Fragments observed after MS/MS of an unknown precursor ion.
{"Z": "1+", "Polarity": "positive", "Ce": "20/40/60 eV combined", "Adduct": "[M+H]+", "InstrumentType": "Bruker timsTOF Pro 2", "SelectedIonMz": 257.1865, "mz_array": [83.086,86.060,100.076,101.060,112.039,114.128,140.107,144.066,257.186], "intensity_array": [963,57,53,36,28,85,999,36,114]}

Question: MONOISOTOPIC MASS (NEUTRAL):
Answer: 256.1787
Question: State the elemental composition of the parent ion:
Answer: C13H25N2O3+
Question: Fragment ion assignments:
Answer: 140.107 C8H14NO+, 114.128 C7H16N+, 100.076 C5H10NO+, 86.060 C4H8NO+, 83.086 C6H11+
Question: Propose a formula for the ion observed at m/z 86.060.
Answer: C4H8NO+
Question: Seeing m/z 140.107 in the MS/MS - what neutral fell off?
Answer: C5H11NO2
Question: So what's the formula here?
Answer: C13H24N2O3
Question: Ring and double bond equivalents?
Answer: 3
Question: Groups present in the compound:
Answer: ester, methoxy, urea
Question: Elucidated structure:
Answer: COC(=O)CCCNC(=O)N(C)C1CCCCC1
